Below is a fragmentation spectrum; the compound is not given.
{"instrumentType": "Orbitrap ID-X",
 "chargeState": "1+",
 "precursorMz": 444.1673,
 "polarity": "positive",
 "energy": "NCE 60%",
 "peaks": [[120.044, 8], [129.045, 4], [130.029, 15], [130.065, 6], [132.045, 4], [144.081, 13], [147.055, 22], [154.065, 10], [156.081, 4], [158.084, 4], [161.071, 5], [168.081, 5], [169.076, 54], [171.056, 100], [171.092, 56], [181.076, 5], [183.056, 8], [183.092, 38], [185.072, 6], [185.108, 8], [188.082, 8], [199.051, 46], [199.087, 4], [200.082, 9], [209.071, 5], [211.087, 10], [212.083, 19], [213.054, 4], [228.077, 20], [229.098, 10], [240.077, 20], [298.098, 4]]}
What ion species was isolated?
[M+H]+
Molecular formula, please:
C24H21N5O4
What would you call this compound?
Cottoquinazoline F
Elucidated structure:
CC1NC2N(C1=O)c1ccccc1C21CC2C(=O)N(C)C(O1)c1nc3ccccc3c(=O)n12
Where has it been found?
Aspergillus fischeri
